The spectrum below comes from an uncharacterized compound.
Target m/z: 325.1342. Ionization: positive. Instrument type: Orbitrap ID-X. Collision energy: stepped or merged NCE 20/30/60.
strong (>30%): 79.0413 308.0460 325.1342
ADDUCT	[M+Na]+
NEUTRAL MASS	302.1453
PRECURSOR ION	C17H22N2NaOS+
FRAGMENTS	79.0413 C5H5N+
FORMULA	C17H22N2OS
RDBE	8
GROUPS	tertiary amine, benzene ring, thiazole
SMILES	CN(Cc1csc(-c2ccccc2)n1)CC1CCCCO1
NAME	methyl[(oxan-2-yl)methyl][(2-phenyl-1,3-thiazol-4-yl)methyl]amine
